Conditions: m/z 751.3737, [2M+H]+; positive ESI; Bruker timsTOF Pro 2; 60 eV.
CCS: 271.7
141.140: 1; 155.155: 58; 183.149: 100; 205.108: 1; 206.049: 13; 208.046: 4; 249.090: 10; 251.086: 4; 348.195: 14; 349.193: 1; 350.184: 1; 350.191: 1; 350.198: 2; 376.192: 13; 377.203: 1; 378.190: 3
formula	C19H26ClN5O
smiles	CC(C)CN1CCN(Cc2nnc(-c3ccc(Cl)cc3)n2C)C(C)C1=O
name	4-{[5-(4-chlorophenyl)-4-methyl-4H-1,2,4-triazol-3-yl]methyl}-3-methyl-1-(2-methylpropyl)piperazin-2-one
